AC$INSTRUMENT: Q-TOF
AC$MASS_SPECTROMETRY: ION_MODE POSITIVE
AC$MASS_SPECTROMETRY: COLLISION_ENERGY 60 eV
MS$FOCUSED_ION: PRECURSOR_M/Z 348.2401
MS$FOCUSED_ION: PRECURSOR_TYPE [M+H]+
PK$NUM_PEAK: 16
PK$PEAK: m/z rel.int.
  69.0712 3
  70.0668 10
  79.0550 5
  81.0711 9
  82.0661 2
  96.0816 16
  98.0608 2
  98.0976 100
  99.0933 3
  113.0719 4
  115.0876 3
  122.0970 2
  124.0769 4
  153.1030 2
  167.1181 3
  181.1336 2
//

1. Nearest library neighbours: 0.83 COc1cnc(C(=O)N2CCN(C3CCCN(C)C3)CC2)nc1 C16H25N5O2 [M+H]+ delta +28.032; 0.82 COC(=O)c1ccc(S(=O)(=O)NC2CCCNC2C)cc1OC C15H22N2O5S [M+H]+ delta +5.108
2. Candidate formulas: C18H29N5O2 (+2.0 ppm), C15H33N5O2S (-7.7 ppm), C15H30F5N3 (-9.1 ppm); 14 CHNOPSFCl formulas within 10 ppm
3. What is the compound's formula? C18H29N5O2
4. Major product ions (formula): 98.0976 C6H12N+, 96.0816 C6H10N+, 81.0711 C6H9+, 79.0550 C6H7+, 70.0668 C4H8N+
5. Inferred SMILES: CC1CN(C(=O)CC(C)n2ccnc2)CCC1NC1CCCNC1=O
